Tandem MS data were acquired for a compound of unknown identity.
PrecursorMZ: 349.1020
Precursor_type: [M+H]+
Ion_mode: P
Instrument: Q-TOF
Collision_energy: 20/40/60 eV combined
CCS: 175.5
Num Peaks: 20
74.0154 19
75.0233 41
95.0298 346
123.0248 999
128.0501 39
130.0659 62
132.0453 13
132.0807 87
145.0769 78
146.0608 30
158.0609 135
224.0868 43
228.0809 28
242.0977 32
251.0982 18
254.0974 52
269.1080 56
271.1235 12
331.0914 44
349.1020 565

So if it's [M+H]+, the molecule itself is 349.1020 - 1.0073 = 348.0947 Da.
Taking C17H17FN2O3S from the 108 candidates at 10 ppm (+1.0 ppm error, RDBE 10).
Given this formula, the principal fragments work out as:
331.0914 C17H16FN2O2S+, loss of water (H2O)
269.1080 C16H14FN2O+, loss of CH4O2S
254.0974 C16H13FNO+, loss of CH5NO2S
224.0868 C15H11FN+, loss of C2H7NO3S
132.0807 C9H10N+, loss of C8H8FNO3S
123.0248 C7H4FO+, loss of C10H14N2O2S
95.0298 C6H4F+, loss of C11H14N2O3S
Cleaved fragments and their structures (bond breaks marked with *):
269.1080 *N1CCc2c(cccc2NC(=O)c2ccc(F)cc2)C1
254.0974 *CCc1c(C*)cccc1NC(=O)c1ccc(F)cc1
132.0807 *c1cccc2c1CCN(*)C2
123.0248 *C(=O)c1ccc(F)cc1
Compound: 4-fluoro-N-(2-methanesulfonyl-1,2,3,4-tetrahydroisoquinolin-5-yl)benzamide. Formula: C17H17FN2O3S. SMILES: CS(=O)(=O)N1CCc2c(cccc2NC(=O)c2ccc(F)cc2)C1.
